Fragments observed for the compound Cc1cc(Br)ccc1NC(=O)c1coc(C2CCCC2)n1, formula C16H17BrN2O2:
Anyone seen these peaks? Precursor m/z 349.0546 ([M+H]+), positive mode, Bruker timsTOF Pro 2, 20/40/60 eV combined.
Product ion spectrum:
intense (>30%): 164.071 [C9H10NO2+]; 349.055 [C16H18BrN2O2+]
moderate (5-30%): 136.077 [C8H10NO+]; 96.009 [C4H2NO2+]; 81.071; 331.046 [C16H16BrN2O+]
faint (<5%): 182.082; 79.056
